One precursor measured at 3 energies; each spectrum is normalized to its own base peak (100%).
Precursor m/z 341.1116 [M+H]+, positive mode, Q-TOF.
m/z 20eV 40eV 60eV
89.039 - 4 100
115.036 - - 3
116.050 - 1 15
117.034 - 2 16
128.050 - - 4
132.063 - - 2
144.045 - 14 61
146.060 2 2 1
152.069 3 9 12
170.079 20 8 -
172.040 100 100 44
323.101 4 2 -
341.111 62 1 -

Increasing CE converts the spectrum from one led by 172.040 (C10H6NO2+) to one led by 89.039 (C4H6FO+).
- For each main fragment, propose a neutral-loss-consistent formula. 172.040 C10H6NO2+; 170.079 C6H11F3NO+; 152.069 C6H9F3N+; 144.045 C9H6NO+; 116.050 C8H6N+; 89.039 C4H6FO+
- Anyone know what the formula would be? C16H15F3N2O3
- Structure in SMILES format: O=C(c1c[nH]c(=O)c2ccccc12)N1CCC(C(F)(F)F)C1CO
- Assigned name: 4-[2-(hydroxymethyl)-3-(trifluoromethyl)pyrrolidine-1-carbonyl]-1,2-dihydroisoquinolin-1-one
